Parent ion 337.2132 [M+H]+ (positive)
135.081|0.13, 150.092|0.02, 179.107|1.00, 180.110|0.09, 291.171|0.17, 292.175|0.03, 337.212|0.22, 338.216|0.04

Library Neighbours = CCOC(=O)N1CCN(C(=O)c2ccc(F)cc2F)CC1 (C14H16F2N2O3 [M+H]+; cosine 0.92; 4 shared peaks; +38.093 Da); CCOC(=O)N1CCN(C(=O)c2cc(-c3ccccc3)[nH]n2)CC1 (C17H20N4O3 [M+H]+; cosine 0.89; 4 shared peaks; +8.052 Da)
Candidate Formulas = C19H24N6 (-1.0 ppm), C21H27F3 (-1.7 ppm), C18H28N2O4 (+3.0 ppm); 25 CHNOPSFCl formulas within 10 ppm
Formula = C18H28N2O4
Precursor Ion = C18H29N2O4+
Fragments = 291.171 C16H23N2O3+, 179.107 C11H15O2+, 135.081 C9H11O+
Smiles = CCOCc1cc(CN2CCCC(O)(CC(N)=O)C2)ccc1OC
Instrument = Bruker timsTOF Pro 2
Collision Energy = 20 eV
Ccs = 185.1
